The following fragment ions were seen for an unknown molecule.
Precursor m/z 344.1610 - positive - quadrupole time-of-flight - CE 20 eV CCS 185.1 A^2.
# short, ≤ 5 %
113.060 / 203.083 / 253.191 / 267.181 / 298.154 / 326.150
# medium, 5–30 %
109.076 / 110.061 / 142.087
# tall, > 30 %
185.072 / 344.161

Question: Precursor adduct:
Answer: [M+H]+
Question: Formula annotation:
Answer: C18H21N3O4
Question: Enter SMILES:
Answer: COCC1(C(=O)O)CCN(C(=O)c2ccc3nc(C)c(C)nc3c2)C1
